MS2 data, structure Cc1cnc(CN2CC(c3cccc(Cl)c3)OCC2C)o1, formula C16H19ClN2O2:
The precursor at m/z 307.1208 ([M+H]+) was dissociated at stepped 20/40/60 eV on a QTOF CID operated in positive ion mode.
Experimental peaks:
BEGIN PEAKS
> 96.045, 28 C5H6NO+
> 103.054, 17 C8H7+
> 104.052, 12
> 125.016, 16 C7H6Cl+
> 130.066, 14 C9H8N+
> 139.031, 14 C8H8Cl+
> 159.056, 60 C9H7N2O+
> 194.074, 37 C11H13ClN+
> 224.084, 100 C12H15ClNO+
> 307.121, 40 C16H20ClN2O2+
END PEAKS
